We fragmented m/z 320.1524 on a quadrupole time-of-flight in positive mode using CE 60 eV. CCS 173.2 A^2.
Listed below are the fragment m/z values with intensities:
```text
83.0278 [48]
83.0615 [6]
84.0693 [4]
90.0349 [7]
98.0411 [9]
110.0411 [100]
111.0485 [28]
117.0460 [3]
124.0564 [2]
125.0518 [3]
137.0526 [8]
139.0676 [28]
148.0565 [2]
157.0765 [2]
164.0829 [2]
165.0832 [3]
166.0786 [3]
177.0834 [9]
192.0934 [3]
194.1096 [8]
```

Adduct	[M+H]+
Formula	C15H18FN5O2
Smiles	C1CC(NC(C)=O)(c2nc(C)no2)CN1Cc1ccncc1F
